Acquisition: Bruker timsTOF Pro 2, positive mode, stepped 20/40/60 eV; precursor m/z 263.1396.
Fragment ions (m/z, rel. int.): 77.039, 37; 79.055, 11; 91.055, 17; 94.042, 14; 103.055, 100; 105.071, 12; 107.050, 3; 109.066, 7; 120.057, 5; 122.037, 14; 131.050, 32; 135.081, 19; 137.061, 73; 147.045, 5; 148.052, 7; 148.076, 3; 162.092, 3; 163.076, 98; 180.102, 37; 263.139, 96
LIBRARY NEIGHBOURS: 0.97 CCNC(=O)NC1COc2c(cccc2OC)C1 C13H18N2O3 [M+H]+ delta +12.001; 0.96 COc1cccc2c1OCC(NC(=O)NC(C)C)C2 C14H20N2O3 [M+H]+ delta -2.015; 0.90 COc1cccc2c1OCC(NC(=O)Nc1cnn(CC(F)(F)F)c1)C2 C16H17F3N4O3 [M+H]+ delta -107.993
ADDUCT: [M+H]+
FORMULA: C14H18N2O3
PRECURSOR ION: C14H19N2O3+
FRAGMENTS: 180.102 C10H14NO2+, 163.076 C10H11O2+, 137.061 C8H9O2+, 103.055 C8H7+, 77.039 C6H5+
DIAGNOSTIC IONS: 91.055 = benzyl/tropylium, 77.039 = phenyl
SMILES: C=CCNC(=O)NC1COc2c(cccc2OC)C1
